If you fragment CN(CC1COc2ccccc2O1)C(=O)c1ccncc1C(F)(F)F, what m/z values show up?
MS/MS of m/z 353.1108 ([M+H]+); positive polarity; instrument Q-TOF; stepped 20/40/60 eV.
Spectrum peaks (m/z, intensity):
353.112 -> 100 [C17H16F3N2O3+]
148.038 -> 37 [C6H5F3N+]
174.017 -> 31 [C7H3F3NO+]
146.022 -> 15 [C6H3F3N+]
147.038 -> 12
333.106 -> 7 [C17H15F2N2O3+]
121.029 -> 6
245.091 -> 6 [C11H12F3N2O+]
149.061 -> 5
229.059 -> 3 [C10H8F3N2O+]
91.055 -> 3
217.059 -> 3 [C9H8F3N2O+]
